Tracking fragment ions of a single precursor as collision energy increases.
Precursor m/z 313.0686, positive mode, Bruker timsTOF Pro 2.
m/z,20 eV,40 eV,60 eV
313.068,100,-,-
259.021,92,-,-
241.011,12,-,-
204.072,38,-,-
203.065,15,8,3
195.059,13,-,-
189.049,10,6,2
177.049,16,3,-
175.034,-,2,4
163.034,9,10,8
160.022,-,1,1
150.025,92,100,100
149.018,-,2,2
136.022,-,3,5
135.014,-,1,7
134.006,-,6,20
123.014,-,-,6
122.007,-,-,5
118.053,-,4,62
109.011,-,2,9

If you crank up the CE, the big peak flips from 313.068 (C13H17N2O3S2+) to 150.025 (C7H6N2S+).
ADDUCT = [M+H]+
FRAGMENTS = 259.021 C9H11N2O3S2+, 241.011 C9H9N2O2S2+, 150.025 C7H6N2S+, 134.006 C7H4NS+
FORMULA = C13H16N2O3S2
SMILES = O=S(=O)(CCOCC1CC1)Nc1nsc2ccccc12
NAME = N-(1,2-benzothiazol-3-yl)-2-(cyclopropylmethoxy)ethane-1-sulfonamide
